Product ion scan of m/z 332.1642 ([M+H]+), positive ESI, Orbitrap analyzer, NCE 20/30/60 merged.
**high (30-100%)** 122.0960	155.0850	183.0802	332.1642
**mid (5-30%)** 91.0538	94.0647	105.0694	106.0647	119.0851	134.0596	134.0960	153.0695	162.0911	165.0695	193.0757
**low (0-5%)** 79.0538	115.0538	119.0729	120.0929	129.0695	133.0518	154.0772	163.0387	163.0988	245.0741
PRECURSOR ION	C22H22NO2+
DIAGNOSTIC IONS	91.0538 = benzyl/tropylium
FORMULA	C22H21NO2
RDBE	13
SMILES	CCc1ccc(NC(=O)COc2ccccc2-c2ccccc2)cc1
